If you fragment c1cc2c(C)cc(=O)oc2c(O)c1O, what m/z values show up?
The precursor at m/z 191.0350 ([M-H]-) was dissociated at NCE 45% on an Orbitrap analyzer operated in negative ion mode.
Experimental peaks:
91.0547(12) 107.0495(41) 119.0495(64)(C8H7O-) 121.0288(16) 135.0444(32)(C8H7O2-) 145.0287(11)(C9H5O2-) 146.0365(24)(C9H6O2-) 147.0443(44)(C9H7O2-) 149.0235(20)(C8H5O3-) 163.0392(14)(C9H7O3-) 173.0235(6)(C10H5O3-) 176.0104(5)(C9H4O4-) 190.0262(4) 191.0340(100)(C10H7O4-)
